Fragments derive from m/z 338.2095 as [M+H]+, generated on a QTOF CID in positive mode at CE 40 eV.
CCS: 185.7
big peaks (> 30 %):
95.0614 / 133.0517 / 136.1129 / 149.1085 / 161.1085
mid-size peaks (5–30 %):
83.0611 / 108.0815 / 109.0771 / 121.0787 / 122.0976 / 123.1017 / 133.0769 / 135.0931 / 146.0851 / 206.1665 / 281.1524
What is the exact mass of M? 337.2015. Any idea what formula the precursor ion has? C18H24N7+. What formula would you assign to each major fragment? 281.1524 C15H17N6+; 161.1085 C10H13N2+; 149.1085 C9H13N2+; 136.1129 C9H14N+; 135.0931 C8H11N2+; 133.0517 C6H5N4+; 109.0771 C6H9N2+; 95.0614 C5H7N2+. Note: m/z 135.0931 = C8H11N2+. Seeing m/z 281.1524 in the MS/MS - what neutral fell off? C3H7N. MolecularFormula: C18H23N7. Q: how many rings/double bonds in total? 11. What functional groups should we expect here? tertiary amine; nitrile; piperidine; pyrazole. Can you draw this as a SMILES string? Cn1nccc1C1C(CNc2cnc(C#N)cn2)CCCN1C1CC1. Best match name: 5-({[(2R,3S)-1-cyclopropyl-2-(1-methyl-1H-pyrazol-5-yl)piperidin-3-yl]methyl}amino)pyrazine-2-carbonitrile.
